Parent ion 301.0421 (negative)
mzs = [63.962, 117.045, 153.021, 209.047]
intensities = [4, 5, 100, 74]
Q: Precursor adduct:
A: [M-H]-
Q: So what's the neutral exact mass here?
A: 302.0492
Q: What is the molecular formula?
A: C12H15ClN2O3S
Q: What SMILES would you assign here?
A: CCC(=O)Nc1ccc(Cl)c(N2CCCS2(=O)=O)c1
Q: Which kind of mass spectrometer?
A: Orbitrap ID-X
Q: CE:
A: NCE 60
